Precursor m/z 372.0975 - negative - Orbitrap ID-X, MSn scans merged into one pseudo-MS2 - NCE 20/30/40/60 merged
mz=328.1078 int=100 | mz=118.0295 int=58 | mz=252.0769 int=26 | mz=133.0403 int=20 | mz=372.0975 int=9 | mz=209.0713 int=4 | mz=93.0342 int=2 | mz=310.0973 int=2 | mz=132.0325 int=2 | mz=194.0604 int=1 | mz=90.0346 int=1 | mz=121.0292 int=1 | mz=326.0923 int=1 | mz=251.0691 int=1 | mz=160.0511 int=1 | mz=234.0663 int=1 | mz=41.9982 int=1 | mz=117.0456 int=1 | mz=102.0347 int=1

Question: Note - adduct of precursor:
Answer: [M-H]-
Question: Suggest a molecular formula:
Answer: C21H15N3O4
Question: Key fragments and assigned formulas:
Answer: 328.1078 C20H14N3O2-; 252.0769 C14H10N3O2-
Question: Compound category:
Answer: Azoles / Triazoles
Question: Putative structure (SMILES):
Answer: O=C(O)c1ccc(-n2nc(-c3ccccc3O)nc2-c2ccccc2O)cc1
Question: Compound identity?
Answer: Deferasirox
